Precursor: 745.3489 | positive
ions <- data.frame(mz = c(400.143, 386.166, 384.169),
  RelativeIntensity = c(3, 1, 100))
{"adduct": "[2M+Na]+", "formula": "C22H23N3O2", "fragments": "384.169 C22H23N3NaO2+", "instrument": "Bruker timsTOF Pro 2", "collision_energy": "20 eV", "ccs": "264.0"}
